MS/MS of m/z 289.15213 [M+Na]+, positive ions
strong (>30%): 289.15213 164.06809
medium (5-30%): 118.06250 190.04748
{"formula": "C14H22N2O3", "smiles": "O=C(O)C1C2CCC(C2)N1C(=O)NC1CCCCC1", "instrument": "Orbitrap ID-X", "collision_energy": "stepped or merged NCE 20/30/60"}
